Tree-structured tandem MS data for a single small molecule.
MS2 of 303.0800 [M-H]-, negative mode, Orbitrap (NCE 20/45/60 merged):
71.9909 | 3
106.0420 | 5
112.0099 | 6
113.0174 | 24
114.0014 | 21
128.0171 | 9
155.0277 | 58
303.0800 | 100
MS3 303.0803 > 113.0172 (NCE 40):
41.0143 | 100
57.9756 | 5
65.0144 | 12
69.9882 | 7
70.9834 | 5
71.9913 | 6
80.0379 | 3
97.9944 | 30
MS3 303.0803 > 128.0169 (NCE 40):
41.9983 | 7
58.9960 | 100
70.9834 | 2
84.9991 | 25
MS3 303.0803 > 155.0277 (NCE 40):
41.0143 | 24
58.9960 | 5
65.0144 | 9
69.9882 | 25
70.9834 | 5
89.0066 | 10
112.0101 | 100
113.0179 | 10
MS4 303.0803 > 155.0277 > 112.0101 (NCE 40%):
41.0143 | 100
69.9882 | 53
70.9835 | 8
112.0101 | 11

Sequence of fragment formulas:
C15H15N2O3S- -(C11H10O3)-> C4H5N2S-
C15H15N2O3S- -(C10H9NO2)-> C5H6NOS-
C15H15N2O3S- -(C9H8O2)-> C6H7N2OS- -(C2H3O)-> C4H4N2S-
{"formula": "C15H16N2O3S", "smiles": "COc1ccc(CC(=O)Nc2nc(C)c(C(C)=O)s2)cc1"}
